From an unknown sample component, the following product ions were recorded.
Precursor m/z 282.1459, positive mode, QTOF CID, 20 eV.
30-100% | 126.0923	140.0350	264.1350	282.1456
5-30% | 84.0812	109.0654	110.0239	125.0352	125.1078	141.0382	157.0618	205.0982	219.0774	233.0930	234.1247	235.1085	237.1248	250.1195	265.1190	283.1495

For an [M+H]+ ion, the uncharged species has mass 282.1459 - 1.0073 = 281.1386 Da.
There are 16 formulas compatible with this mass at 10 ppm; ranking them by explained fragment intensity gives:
C13H19N3O4 +3.8 ppm, 91%
C11H21F2N3OS +4.6 ppm, 89%
C8H20ClN7O2 +6.8 ppm, 79%
C10H20FN3O5 -0.3 ppm, 38%
m/z 110.0239 -> C5H4NO2+ (from C13H19N3O4); no match within C11H21F2N3OS.
Formula C13H19N3O4 matches the most product ion signal (+3.8 ppm, 6 rings plus double bonds).
Candidate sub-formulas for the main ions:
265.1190 C13H17N2O4+, loss of ammonia (H3N)
264.1350 C13H18N3O3+, loss of water (H2O)
235.1085 C12H15N2O3+, loss of CH5NO
233.0930 C12H13N2O3+, loss of CH7NO
140.0350 C6H6NO3+, loss of C7H14N2O
126.0923 C7H12NO+, loss of C6H8N2O3
125.1078 C7H13N2+, loss of C6H7NO4
Q: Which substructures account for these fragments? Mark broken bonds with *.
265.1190 *C(=O)CCC(NC(=O)c1conc1COC)C(*)(C)C
140.0350 *C(=O)c1conc1COC
126.0923 *C1CCC(=O)NC1(C)C
Identified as N-(2,2-dimethyl-6-oxopiperidin-3-yl)-3-(methoxymethyl)-1,2-oxazole-4-carboxamide (C13H19N3O4); SMILES: COCc1nocc1C(=O)NC1CCC(=O)NC1(C)C
